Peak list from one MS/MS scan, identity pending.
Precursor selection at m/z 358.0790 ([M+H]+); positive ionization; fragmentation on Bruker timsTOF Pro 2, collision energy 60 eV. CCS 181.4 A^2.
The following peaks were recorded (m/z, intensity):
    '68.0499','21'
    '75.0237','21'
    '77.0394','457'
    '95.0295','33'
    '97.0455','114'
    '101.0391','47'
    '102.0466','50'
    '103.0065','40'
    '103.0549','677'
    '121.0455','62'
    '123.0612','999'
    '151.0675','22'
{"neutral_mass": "357.0714", "formula": "C15H17ClFN3O2S", "smiles": "Cc1cc(S(=O)(=O)N2CCC(n3cc(Cl)cn3)C2)cc(C)c1F"}
